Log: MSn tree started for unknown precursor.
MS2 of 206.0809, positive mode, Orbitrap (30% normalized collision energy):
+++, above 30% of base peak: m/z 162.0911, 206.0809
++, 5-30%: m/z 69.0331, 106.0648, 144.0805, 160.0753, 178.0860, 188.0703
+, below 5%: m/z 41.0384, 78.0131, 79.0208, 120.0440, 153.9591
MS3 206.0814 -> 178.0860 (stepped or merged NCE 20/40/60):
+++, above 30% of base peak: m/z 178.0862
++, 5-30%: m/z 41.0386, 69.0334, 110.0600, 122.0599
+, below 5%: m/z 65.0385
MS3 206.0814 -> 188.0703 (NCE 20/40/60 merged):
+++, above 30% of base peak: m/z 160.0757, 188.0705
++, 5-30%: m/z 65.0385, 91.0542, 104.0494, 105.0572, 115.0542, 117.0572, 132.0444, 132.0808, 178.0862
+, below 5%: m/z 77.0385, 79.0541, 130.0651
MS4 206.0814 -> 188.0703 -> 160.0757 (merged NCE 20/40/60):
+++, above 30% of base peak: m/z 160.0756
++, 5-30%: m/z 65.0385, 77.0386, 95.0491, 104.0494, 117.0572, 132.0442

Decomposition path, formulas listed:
C11H12NO3+ -(CO)-> C10H12NO2+
C11H12NO3+ -(H2O)-> C11H10NO2+ -(CO)-> C10H10NO+
- Ionization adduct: [M+H]+
- Which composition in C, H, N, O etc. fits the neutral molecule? C11H11NO3
- 2D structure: O=C(O)c1ccc(N2CCCC2=O)cc1
